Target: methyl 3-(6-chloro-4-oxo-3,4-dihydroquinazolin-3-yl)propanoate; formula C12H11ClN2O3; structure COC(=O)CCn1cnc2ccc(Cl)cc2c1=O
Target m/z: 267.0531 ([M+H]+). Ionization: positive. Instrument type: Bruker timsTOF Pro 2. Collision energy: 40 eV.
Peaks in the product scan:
{"peak_mz": [87.0439, 110.9996, 126.0105, 135.9960, 138.0110, 154.0056, 163.0060, 163.9911, 164.9990, 181.0168, 195.0322],
 "y": [11, 4, 9, 2, 13, 11, 5, 16, 3, 100, 7],
 "ann": ["C4H7O2+", "", "", "", "", "", "C8H4ClN2+", "C8H3ClNO+", "", "C8H6ClN2O+", "C9H8ClN2O+"]}
